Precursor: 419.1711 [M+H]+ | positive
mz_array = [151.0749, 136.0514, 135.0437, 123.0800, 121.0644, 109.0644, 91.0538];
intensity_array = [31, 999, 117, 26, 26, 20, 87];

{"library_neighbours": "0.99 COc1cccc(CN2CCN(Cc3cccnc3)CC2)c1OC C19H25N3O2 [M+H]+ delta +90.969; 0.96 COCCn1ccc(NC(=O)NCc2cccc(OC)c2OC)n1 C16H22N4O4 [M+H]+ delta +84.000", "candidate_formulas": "C15H23F5N4O4 (-0.3 ppm), C23H22N4O4 (-0.7 ppm), C22H30Cl2F2O (-0.8 ppm), C15H24ClFN8O3 (-1.4 ppm); 78 CHNOPSFCl formulas within 5 ppm", "formula": "C23H22N4O4", "fragments": "151.0749 C9H11O2+, 135.0437 C8H7O2+, 91.0538 C7H7+", "diagnostic_ions": "91.0538 = benzyl/tropylium", "smiles": "COc1ccc(-c2nnc(-c3cccnc3NCc3cccc(OC)c3OC)o2)cc1", "name": "N-[(2,3-DIMETHOXYPHENYL)METHYL]-3-[5-(4-METHOXYPHENYL)-1,3,4-OXADIAZOL-2-YL]PYRIDIN-2-AMINE", "instrument": "Orbitrap ID-X", "collision_energy": "60% (normalized)"}
